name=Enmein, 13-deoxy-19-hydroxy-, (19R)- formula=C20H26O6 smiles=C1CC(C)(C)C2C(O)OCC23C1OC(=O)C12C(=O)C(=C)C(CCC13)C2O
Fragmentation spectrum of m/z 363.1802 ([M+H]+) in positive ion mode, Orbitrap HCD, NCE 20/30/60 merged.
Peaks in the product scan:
363.1803 <100.0%> (C20H27O6+);
345.1703 <19.9%> (C20H25O5+);
317.1748 <13.6%> (C19H25O4+);
299.1644 <61.1%> (C19H23O3+);
281.1538 <46.8%> (C19H21O2+);
253.1586 <16.9%> (C18H21O+);
177.0546 <16.2%> (C10H9O3+);
161.1320 <15.1%> (C12H17+);
151.0386 <19.6%> (C8H7O3+);
123.1165 <12.5%> (C9H15+);
119.0852 <12.4%> (C9H11+);
107.0849 <11.5%> (C8H11+);
105.0694 <20.1%> (C8H9+);
103.0538 <23.7%> (C8H7+);
95.0851 <18.7%> (C7H11+);
93.0695 <16.3%> (C7H9+);
91.0537 <13.0%> (C7H7+);
81.0694 <16.4%> (C6H9+);
79.0538 <12.2%> (C6H7+);
67.0538 <15.0%> (C5H7+)
